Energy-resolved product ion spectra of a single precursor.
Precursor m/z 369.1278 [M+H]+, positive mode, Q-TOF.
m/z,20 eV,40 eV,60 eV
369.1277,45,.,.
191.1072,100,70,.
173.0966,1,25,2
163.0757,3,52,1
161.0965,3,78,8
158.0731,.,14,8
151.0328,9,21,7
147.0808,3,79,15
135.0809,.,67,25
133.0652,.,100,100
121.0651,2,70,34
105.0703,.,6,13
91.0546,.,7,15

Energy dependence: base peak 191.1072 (C12H15O2+) at low CE -> 133.0652 (C9H9O+) at high CE.
- List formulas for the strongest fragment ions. 191.1072 C12H15O2+; 173.0966 C12H13O+; 163.0757 C10H11O2+; 161.0965 C11H13O+; 158.0731 C11H10O+; 151.0328 C7H7N2S+; 147.0808 C10H11O+; 135.0809 C9H11O+
- So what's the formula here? C20H20N2O3S
- Report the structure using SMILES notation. COc1ccc(C2(C(=O)Nc3nc4ccccc4s3)CCOCC2)cc1
